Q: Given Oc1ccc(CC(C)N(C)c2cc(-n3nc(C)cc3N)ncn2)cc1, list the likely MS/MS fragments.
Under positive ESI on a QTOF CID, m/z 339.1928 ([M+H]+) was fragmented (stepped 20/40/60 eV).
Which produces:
{"data": [[339.194, 100], [205.120, 36], [178.109, 4], [161.083, 3], [124.075, 6], [107.050, 22], [98.072, 8], [81.046, 11]]}
Ion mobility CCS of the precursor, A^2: 177.2
